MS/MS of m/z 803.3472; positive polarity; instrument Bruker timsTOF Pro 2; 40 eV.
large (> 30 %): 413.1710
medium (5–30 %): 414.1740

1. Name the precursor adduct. [2M+Na]+
2. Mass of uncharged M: 390.1804
3. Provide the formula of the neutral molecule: C21H22N6O2
4. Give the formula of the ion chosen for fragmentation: C42H44N12NaO4+
